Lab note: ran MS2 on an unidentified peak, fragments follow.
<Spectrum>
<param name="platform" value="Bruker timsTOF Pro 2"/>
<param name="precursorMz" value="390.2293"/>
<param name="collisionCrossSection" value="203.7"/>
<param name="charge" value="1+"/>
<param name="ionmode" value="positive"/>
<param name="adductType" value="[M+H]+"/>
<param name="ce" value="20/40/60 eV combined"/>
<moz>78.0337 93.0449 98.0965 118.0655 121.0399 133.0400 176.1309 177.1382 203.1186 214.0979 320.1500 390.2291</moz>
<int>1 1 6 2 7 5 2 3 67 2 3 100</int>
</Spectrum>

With [M+H]+ as the ion type, we get M = 390.2293 - 1.0073 = 389.2220.
We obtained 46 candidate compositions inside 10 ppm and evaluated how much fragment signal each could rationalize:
C15H29ClFN9 +0.5 ppm, 100%
C23H27N5O +1.2 ppm, 100%
C20H28FN5O2 -1.7 ppm, 97%
C21H32N3O2P -3.1 ppm, 100%
C22H32ClN3O -3.5 ppm, 100%
Fragment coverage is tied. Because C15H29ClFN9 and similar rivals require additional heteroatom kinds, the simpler C23H27N5O is chosen (+1.2 ppm; RDBE 13).
MS2 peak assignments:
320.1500 C18H18N5O+, loss of C5H10
203.1186 C12H15N2O+, loss of C11H13N3
133.0400 C7H5N2O+, loss of C16H23N3
121.0399 C6H5N2O+, loss of C17H23N3
98.0965 C6H12N+, loss of C17H16N4O
Match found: C23H27N5O / Cc1nn(-c2ccccc2)c(C)c1NC(=O)c1ccc(N2CCCCCC2)nc1
